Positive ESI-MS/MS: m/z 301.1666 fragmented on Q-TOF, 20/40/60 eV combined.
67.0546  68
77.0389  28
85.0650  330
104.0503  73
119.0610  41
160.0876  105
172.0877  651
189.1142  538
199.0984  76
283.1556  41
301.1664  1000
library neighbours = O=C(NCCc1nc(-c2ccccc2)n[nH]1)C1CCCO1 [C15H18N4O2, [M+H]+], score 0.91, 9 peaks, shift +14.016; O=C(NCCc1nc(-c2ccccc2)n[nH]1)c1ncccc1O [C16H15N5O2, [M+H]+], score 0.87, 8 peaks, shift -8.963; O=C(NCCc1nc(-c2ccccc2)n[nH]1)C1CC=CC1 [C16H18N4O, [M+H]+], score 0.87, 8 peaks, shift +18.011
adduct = [M+H]+
formula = C16H20N4O2
precursor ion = C16H21N4O2+
rdbe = 9
smiles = CC1CCC(C(=O)NCCc2nc(-c3ccccc3)n[nH]2)O1
name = rac-(2R,5R)-5-methyl-N-[2-(3-phenyl-1H-1,2,4-triazol-5-yl)ethyl]oxolane-2-carboxamide
